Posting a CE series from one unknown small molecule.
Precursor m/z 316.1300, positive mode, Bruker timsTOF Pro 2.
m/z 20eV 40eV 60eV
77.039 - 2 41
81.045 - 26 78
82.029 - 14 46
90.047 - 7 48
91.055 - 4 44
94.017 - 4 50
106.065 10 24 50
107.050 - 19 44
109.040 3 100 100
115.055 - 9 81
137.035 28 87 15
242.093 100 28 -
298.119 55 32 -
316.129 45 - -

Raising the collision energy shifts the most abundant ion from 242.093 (C13H12N3O2+) to 109.040 (C5H5N2O+).
adduct	[M+H]+
fragments	298.119 C16H16N3O3+; 242.093 C13H12N3O2+; 137.035 C6H5N2O2+; 115.055 C9H7+; 109.040 C5H5N2O+; 106.065 C7H8N+; 94.017 C4H2N2O+; 91.055 C7H7+
formula	C16H17N3O4
smiles	COc1ccc(C(=O)Nc2ccc(CC(C)C(=O)O)cc2)nn1
